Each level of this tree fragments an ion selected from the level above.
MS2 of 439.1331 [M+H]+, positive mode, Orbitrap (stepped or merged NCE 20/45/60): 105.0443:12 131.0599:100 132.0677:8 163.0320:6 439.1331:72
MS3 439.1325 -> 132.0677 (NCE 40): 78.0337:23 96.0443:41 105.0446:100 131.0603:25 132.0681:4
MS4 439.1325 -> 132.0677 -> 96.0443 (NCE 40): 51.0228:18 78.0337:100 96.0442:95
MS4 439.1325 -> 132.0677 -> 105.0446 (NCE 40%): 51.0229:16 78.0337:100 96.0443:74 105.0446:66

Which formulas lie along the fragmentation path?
C24H19N6OS+ -(C16H11N4OS)-> C8H8N2+ -(C2H3)-> C6H5N2+
1. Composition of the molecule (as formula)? C24H18N6OS
2. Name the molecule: 3-[({IMIDAZO[1,2-A]PYRIDIN-2-YL}METHYL)SULFANYL]-5-(4-METHOXYPHENYL)-[1,2,4]TRIAZOLO[4,3-C]QUINAZOLINE
3. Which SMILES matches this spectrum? COc1ccc(-c2nc3ccccc3c3nnc(SCc4cn5ccccc5n4)n23)cc1
